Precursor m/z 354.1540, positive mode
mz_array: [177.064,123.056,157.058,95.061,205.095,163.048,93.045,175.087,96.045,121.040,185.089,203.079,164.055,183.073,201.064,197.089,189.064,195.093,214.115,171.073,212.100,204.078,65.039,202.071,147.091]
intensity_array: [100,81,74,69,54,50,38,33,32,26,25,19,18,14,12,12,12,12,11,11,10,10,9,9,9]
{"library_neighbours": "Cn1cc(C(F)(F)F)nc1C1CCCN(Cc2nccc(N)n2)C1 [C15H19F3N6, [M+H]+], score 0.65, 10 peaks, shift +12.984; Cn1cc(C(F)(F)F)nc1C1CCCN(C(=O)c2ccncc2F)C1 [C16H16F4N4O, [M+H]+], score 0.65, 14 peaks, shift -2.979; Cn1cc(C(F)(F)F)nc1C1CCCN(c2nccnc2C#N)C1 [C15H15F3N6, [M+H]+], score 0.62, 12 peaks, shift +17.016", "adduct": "[M+H]+", "neutral_mass": "353.1463", "formula": "C16H18F3N5O", "fragments": "205.095 C9H12F3N2+; 177.064 C7H8F3N2+; 175.087 C10H11N2O+; 163.048 C6H6F3N2+; 157.058 C7H7F2N2+; 123.056 C6H7N2O+; 95.061 C5H7N2+; 93.045 C5H5N2+", "groups": "amide; piperidine; imidazole; trifluoromethyl", "smiles": "c1c(C(F)(F)F)nc(C2CCCN(C(=O)c3ccnnc3C)C2)n1C", "instrument": "Bruker timsTOF Pro 2", "collision_energy": "60 eV", "ccs": "173.4"}
